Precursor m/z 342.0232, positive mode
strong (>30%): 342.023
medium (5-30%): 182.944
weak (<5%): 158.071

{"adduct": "[M+H]+", "neutral_mass": "341.0164", "formula": "C16H12BrN3O", "groups": "amide, benzene ring, pyrazole, aryl bromide", "smiles": "O=C(Nc1ccc(-c2ccn[nH]2)cc1)c1ccc(Br)cc1", "instrument": "Orbitrap ID-X", "collision_energy": "NCE 20%"}
